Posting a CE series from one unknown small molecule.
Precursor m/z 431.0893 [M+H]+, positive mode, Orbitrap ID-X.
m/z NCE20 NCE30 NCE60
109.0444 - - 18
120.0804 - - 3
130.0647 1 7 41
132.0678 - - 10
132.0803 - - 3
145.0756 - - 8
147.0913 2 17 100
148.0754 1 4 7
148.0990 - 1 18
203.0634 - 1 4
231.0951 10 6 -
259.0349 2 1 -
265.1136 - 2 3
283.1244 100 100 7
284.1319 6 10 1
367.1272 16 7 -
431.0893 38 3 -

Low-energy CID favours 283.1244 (C17H16FN2O+), whereas high-energy CID favours 147.0913 (C9H11N2+).
1. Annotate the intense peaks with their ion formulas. 284.1319 C17H17FN2O+, 283.1244 C17H16FN2O+, 148.0990 C9H12N2+, 147.0913 C9H11N2+, 130.0647 C9H8N+, 109.0444 C7H6F+
2. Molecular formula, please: C21H19FN2O3S2
3. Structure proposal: O=C(Cc1ccc(F)cc1)Nc1ccc2c(c1)N(S(=O)(=O)c1cccs1)CCC2
